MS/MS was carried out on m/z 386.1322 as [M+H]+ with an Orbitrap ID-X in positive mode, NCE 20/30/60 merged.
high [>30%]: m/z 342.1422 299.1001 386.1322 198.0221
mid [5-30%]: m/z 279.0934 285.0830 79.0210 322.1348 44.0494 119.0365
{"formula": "C20H17F2N3O3", "name": "Sarafloxacin", "smiles": "O=c1c(C(=O)O)cn(-c2ccc(F)cc2)c2cc(N3CCNCC3)c(F)cc12"}
